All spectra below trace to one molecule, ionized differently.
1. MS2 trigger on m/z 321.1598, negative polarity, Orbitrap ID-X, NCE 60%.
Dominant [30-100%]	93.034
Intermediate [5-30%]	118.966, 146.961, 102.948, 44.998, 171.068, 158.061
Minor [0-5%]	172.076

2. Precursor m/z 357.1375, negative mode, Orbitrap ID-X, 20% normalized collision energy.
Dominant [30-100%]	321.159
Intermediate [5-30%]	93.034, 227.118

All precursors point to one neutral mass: 322.1671 from 321.1598 as [M-H]-, 322.1681 from 357.1375 as [M+Cl]-.
{"formula": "C20H22N2O2", "fragments": "from the [M-H]- precursor, 172.076 C11H10NO-; 171.068 C11H9NO-; 158.061 C10H8NO-; 93.034 C6H5O-", "smiles": "c1(OCCCNCc2cc(=O)c3cc(C)ccc3[nH]2)ccccc1"}
